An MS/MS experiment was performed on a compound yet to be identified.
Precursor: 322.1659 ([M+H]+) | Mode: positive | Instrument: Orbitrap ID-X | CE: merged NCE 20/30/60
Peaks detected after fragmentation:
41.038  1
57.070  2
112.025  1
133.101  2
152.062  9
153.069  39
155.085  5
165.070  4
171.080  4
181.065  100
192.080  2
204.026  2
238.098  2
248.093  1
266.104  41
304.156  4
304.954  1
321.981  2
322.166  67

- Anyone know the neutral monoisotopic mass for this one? 321.1590
- Report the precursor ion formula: C18H20N5O+
- Label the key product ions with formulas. 266.104 C14H12N5O+, 181.065 C13H9O+, 153.069 C12H9+
- Deduce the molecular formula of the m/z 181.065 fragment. C13H9O+
- What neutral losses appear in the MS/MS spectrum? C4H8 (butene) to 266.104
- Diagnostic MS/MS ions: 57.070 = butyl cation
- Molecular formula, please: C18H19N5O
- Equivalents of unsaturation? 12
- Groups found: amide; benzene ring
- Best-matching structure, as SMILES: CCCCn1nnc(NC(=O)c2ccc(-c3ccccc3)cc2)n1
